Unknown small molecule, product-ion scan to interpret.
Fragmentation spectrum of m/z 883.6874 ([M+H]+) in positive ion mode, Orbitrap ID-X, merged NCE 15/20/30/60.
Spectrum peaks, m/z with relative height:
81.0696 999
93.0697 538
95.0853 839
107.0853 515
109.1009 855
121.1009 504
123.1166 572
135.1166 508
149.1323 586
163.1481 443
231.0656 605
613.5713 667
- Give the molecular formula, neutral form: C51H94O11
- 2D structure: CC(C)=CCCC(C)(O)CCCC(C)(O)CCCC(C)(O)CCCC(C)(O)CCCC(C)(O)CCCC(C)=CCCC(C)=CCCC(C)=CCOC1OC(CO)C(O)C(O)C1O
